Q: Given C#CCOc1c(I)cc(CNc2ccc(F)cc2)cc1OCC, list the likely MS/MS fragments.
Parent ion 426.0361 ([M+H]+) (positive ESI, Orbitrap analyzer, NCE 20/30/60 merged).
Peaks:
78.046:37 104.062:53 115.054:50 131.049:98 132.057:57 145.065:37 160.052:43 188.083:55 226.134:39 314.987:100
